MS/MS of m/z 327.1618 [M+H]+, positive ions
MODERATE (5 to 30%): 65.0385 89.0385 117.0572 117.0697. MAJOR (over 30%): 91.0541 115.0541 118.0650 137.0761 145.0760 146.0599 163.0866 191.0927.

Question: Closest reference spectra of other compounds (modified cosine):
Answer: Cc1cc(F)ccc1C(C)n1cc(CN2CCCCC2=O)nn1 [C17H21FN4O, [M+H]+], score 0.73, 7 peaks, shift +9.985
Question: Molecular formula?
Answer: C18H19FN4O
Question: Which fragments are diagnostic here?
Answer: 91.0541 = benzyl/tropylium
Question: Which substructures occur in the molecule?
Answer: alcohol, benzene ring, pyridine, aryl fluoride
Question: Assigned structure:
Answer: Cc1cc(F)ccc1C(C)n1cc(CC(O)c2ccccn2)nn1
Question: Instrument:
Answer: Orbitrap ID-X, MSn scans merged into one pseudo-MS2
Question: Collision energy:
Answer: merged NCE 15/20/30/40/60
